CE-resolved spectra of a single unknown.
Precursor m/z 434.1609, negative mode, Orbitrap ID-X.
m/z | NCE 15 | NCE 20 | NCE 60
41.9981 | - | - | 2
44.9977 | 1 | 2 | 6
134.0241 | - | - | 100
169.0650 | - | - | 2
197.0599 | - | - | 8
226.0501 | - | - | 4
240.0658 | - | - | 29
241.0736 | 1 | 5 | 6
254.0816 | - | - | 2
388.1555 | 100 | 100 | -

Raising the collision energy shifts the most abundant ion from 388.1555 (C24H22NO4-) to 134.0241 (C7H4NO2-).
Question: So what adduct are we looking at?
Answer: [M+HCOO]-
Question: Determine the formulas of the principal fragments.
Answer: 388.1555 C24H22NO4-; 240.0658 C14H10NO3-; 134.0241 C7H4NO2-
Question: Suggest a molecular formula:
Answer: C24H23NO4
Question: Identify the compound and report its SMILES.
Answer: CCC(Oc1cccc(NC(=O)c2cccc(OC)c2)c1)C(=O)c1ccccc1
